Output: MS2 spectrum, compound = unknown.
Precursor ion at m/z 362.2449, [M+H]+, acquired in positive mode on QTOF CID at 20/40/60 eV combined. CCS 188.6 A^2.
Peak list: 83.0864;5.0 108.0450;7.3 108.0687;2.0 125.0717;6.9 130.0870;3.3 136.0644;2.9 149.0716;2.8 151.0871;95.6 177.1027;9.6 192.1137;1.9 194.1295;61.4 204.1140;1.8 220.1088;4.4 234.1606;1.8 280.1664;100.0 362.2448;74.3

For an [M+H]+ ion, the uncharged species has mass 362.2449 - 1.0073 = 361.2376 Da.
Mass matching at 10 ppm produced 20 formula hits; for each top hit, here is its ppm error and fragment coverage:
C13H31N9OS +1.1 ppm, 93%
C20H31N3O3 +3.0 ppm, 100%
C14H32N7O2P +5.9 ppm, 93%
m/z 130.0870 cannot arise from C13H31N9OS, but from C20H31N3O3 it is readily C6H12NO2+.
Most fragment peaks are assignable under C20H31N3O3, so it is kept (+3.0 ppm, RDBE 7).
The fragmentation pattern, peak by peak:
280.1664 C14H22N3O3+, loss of C6H10
220.1088 C11H14N3O2+, loss of C9H18O
194.1295 C10H16N3O+, loss of C10H16O2
177.1027 C10H13N2O+, loss of C10H19NO2
151.0871 C8H11N2O+, loss of C12H21NO2
130.0870 C6H12NO2+, loss of C14H20N2O
125.0717 C6H9N2O+, loss of C14H23NO2
108.0450 C6H6NO+, loss of C14H26N2O2
83.0864 C6H11+, loss of C14H21N3O3
Possible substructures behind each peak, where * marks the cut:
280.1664 *OC(CC)C(=O)N1CCN(c2cc(OC)ccn2)CC1
220.1088 *C(=O)N1CCN(c2cc(OC)ccn2)CC1
194.1295 *N1CCN(c2cc(OC)ccn2)CC1
177.1027 *CCN(CC*)c1cc(OC)ccn1
Structure: CCC(OC1CCCCC1)C(=O)N1CCN(c2cc(OC)ccn2)CC1 (C20H31N3O3).
